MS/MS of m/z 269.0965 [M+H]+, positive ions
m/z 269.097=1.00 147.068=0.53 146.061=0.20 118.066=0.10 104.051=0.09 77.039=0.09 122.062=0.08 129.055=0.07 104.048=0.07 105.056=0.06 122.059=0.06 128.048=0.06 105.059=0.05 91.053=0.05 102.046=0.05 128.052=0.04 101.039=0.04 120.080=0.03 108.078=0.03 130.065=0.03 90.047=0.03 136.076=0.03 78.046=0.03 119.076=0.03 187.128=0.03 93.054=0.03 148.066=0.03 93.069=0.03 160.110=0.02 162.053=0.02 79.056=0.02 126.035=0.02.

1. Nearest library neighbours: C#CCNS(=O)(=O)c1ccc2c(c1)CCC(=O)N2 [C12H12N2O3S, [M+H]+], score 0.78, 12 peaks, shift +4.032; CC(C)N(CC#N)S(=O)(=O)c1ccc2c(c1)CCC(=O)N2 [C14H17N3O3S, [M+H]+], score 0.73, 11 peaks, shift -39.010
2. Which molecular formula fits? C12H16N2O3S
3. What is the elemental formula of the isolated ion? C12H17N2O3S+
4. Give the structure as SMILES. CCCNS(=O)(=O)c1ccc2c(c1)CCC(=O)N2
5. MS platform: Bruker timsTOF Pro 2
6. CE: 20/40/60 eV combined
7. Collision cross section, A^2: 168.6
